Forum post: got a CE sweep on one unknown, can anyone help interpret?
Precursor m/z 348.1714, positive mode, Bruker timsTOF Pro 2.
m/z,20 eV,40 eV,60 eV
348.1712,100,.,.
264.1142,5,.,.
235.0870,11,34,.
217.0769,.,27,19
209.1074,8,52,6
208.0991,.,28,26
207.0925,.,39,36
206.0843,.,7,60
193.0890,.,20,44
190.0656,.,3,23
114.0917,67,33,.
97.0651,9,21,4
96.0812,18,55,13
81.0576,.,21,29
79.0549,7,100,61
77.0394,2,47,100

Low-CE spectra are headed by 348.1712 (C21H22N3O2+); high-CE spectra are headed by 77.0394 (C6H5+).
What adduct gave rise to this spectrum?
[M+H]+
Q: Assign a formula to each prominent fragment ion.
235.0870 C15H11N2O+, 217.0769 C15H9N2+, 209.1074 C14H13N2+, 208.0991 C14H12N2+, 207.0925 C14H11N2+, 206.0843 C14H10N2+, 193.0890 C14H11N+, 190.0656 C14H8N+
Empirical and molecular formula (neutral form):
C21H21N3O2
Suggested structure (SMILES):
O=C(Nc1c(-c2ccccc2)[nH]c2ccccc12)N1CC2C(CO)C2C1
Compound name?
(1R,5S,6R)-6-(hydroxymethyl)-N-(2-phenyl-1H-indol-3-yl)-3-azabicyclo[3.1.0]hexane-3-carboxamide
